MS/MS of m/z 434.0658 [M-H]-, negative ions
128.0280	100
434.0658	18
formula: C18H22BrN5OS
smiles: CCc1nc2sc(C(c3cccc(Br)c3)N3CCN(C)CC3)c(O)n2n1
instrument: Orbitrap ID-X
collision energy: NCE 20%
